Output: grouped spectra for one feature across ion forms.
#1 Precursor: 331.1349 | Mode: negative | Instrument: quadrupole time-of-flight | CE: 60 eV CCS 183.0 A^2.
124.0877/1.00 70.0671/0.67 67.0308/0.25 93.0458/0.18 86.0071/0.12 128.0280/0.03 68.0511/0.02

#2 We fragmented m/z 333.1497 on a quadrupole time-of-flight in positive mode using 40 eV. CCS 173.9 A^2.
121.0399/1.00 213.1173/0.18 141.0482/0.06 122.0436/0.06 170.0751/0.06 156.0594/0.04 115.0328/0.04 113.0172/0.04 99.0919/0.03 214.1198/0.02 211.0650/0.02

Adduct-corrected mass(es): 332.1422 from 331.1349 as [M-H]-, 332.1424 from 333.1497 as [M+H]+.
Q: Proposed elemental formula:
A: C15H20N6OS
Q: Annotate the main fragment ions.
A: from the [M+H]+ precursor, 213.1173 C9H17N4S+; 170.0751 C7H12N3S+; 156.0594 C6H10N3S+; 141.0482 C6H9N2S+; 121.0399 C6H5N2O+
Q: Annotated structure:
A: CCc1nsc(N2CCCN(C(=O)Nc3cccnc3)CC2)n1
